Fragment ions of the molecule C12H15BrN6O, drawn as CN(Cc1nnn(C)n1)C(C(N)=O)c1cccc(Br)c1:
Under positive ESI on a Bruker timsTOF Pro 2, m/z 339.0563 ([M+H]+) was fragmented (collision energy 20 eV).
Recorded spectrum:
|| M/Z || RA || assignment ||
|| 128.094 || 26 || C4H10N5+ ||
|| 133.052 || 41 ||  ||
|| 186.103 || 24 ||  ||
|| 197.992 || 118 || C8H9BrN+ ||
|| 221.992 || 25 || C10H9BrN+ ||
|| 222.990 || 92 ||  ||
|| 255.013 || 57 || C10H12BrN2O+ ||
|| 294.036 || 1000 || C11H13BrN5+ ||
|| 339.057 || 138 || C12H16BrN6O+ ||
